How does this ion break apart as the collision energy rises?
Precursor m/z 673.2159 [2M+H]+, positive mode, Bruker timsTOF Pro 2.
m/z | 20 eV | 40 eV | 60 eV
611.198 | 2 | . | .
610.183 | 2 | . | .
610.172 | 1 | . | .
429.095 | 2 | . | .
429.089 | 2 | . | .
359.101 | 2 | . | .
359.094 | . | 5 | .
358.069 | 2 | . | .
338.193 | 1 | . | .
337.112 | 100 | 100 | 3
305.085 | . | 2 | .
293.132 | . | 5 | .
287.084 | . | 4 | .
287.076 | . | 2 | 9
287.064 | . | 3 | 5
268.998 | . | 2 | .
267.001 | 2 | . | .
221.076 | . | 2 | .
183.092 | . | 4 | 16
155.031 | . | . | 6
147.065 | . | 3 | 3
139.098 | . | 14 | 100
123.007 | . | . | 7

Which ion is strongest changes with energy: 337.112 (C12H16F3N4O4+) at the low end, 139.098 (C6H11N4+) at the high end.
1. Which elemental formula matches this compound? C12H15F3N4O4
2. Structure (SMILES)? COC(CC(=O)N1Cc2nnc(C)n2CC1C(=O)O)C(F)(F)F
